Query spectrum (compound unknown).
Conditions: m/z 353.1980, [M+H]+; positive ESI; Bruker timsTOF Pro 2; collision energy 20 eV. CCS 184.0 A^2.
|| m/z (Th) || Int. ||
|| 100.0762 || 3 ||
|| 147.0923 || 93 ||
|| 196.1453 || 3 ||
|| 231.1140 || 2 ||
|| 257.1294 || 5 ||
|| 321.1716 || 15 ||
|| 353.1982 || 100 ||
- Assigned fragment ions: 321.1716 C19H21N4O+; 257.1294 C15H17N2O2+; 147.0923 C9H11N2+
- Neutral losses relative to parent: CH4O (methanol) to 321.1716
- Formula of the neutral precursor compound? C20H24N4O2
- Determine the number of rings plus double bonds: 11
- Inferred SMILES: COC1CC(c2nc(C)c(C)[nH]2)N(C(=O)Cc2c[nH]c3ccccc23)C1
